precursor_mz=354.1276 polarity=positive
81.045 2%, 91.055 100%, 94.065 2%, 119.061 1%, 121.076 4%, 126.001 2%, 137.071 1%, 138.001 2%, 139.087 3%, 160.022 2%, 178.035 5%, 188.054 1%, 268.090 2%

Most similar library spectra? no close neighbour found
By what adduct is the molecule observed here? [M+H]+
Calc. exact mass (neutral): 353.1198
Proposed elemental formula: C19H19N3O2S
Deduced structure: O1CCC(C(=O)Nc2ccsc2)C1c1cnn(Cc2ccccc2)c1
Instrument: Bruker timsTOF Pro 2
CE: 40 eV
CCS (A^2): 191.7
